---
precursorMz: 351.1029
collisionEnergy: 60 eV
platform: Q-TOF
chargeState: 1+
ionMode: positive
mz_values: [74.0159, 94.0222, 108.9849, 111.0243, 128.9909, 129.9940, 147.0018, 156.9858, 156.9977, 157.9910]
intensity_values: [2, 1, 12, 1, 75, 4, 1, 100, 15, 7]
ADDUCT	[M+H]+
NEUTRAL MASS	350.0946
CANDIDATE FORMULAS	C9H15F5N6OS (+2.3 ppm), C16H16ClFN4O2 (+3.0 ppm), C11H14ClF3N8 (-7.4 ppm); 114 CHNOPSFCl formulas within 10 ppm
FORMULA	C16H16ClFN4O2
PRECURSOR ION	C16H17ClFN4O2+
FRAGMENTS	156.9858 C7H3ClFO+, 128.9909 C6H3ClF+
SMILES	O=C(c1ccc(F)cc1Cl)N1CCN(c2nnc(C3CC3)o2)CC1
